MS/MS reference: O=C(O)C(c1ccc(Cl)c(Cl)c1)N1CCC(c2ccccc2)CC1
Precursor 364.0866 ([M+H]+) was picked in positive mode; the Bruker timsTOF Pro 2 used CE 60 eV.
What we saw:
LARGE, 30-100%:
111.0000 146.9771
MEDIUM, 5-30%:
139.0063 158.9772 162.1284 167.9979 174.9720
SMALL, 0-5%:
75.0233
